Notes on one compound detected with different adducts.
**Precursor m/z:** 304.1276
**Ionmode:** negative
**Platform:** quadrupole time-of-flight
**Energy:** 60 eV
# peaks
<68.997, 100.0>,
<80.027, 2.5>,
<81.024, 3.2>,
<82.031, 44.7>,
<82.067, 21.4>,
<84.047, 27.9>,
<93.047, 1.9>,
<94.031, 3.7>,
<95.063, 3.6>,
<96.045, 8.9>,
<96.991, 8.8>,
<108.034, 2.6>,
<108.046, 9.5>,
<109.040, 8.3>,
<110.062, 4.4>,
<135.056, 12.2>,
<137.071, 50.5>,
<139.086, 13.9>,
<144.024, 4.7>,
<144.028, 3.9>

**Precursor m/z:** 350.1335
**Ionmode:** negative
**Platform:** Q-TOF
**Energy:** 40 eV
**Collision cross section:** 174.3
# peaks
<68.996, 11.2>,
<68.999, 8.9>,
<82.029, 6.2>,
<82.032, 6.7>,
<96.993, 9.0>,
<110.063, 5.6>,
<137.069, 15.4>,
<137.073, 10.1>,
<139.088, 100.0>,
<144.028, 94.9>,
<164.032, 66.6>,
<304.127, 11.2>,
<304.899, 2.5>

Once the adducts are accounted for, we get 305.1349 from 304.1276 as [M-H]-, 305.1353 from 350.1335 as [M+HCOO]-.
Q: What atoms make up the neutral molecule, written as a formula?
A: C13H18F3N3O2
Q: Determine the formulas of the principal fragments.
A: from the [M-H]- precursor, 139.086 C7H11N2O-, 137.071 C7H9N2O-, 84.047 C4H6NO-, 82.067 C5H8N-, 68.997 CF3-
Q: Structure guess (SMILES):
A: O=C(NC(C1CC1)C(F)(F)F)N1CCN2C(=O)CCC2C1
